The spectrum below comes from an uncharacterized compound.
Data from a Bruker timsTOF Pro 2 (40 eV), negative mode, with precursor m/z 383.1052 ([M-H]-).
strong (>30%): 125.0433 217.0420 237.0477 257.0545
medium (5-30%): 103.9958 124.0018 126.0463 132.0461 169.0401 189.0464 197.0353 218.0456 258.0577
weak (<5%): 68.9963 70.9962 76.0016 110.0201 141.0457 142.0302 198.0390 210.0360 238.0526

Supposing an [M-H]- ion, M works out to 383.1052 + 1.0073 = 384.1125 Da.
Exam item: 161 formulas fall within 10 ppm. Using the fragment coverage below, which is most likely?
C13H17FN8O3S -0.9 ppm, 99%
C9H21F4N6O2PS +1.1 ppm, 99%
C18H19F3N2O2S +1.4 ppm, 100%
C14H21N6O3PS -2.3 ppm, 99%
The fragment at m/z 76.0016 argues against C13H17FN8O3S, since only C18H19F3N2O2S gives a fit, namely C2F2N-.
With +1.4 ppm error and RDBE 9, C18H19F3N2O2S fits the fragments better than the alternatives.
Candidate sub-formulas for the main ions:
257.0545 C11H8F3N2O2-, loss of C7H10S
237.0477 C11H7F2N2O2-, loss of C7H11FS
217.0420 C11H6FN2O2-, loss of C7H12F2S
125.0433 C7H9S-, loss of C11H9F3N2O2
103.9958 C3F2NO-, loss of C15H18FNOS
Likely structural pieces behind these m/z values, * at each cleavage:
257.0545 *C(=O)Nc1cc(C(=O)NCC(F)(F)F)ccc1C
125.0433 *c1cc(C)c(CC)s1
Final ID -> CCc1sc(C(=O)Nc2cc(C(=O)NCC(F)(F)F)ccc2C)cc1C | C18H19F3N2O2S
